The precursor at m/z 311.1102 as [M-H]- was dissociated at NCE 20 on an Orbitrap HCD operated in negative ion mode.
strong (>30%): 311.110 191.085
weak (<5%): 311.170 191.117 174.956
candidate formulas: C11H24N2O4S2 (-0.9 ppm), C10H22FN4O2PS (-3.3 ppm), C10H19F2N4O3P (+3.8 ppm), C17H19F3S (+4.9 ppm); 24 CHNOPSFCl formulas within 5 ppm
formula: C11H24N2O4S2
smiles: CCCCS(=O)(=O)N1CCCCC1CNS(C)(=O)=O
